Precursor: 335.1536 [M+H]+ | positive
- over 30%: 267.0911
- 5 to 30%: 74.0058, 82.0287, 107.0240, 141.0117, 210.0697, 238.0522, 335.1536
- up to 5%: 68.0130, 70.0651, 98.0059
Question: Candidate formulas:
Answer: C16H22N4O2S (-0.1 ppm), C17H28Cl2O2 (-0.9 ppm), C11H23ClN8S (+2.5 ppm), C9H25ClFN6O2P (+4.2 ppm); 26 CHNOPSFCl formulas within 5 ppm
Question: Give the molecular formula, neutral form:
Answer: C16H22N4O2S
Question: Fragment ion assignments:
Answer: 267.0911 C11H15N4O2S+, 238.0522 C9H10N4O2S+
Question: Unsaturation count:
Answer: 8
Question: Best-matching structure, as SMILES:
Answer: CCCc1nc(SC2CCCC2)c2c(=O)n(C)c(=O)n(C)c2n1
Question: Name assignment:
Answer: 5-(cyclopentylthio)-1,3-dimethyl-7-propylpyrimido[4,5-d]pyrimidine-2,4(1H,3H)-dione
Question: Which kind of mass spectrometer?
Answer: Orbitrap ID-X, MSn scans merged into one pseudo-MS2
Question: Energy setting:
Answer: NCE 20/30/40/60 merged
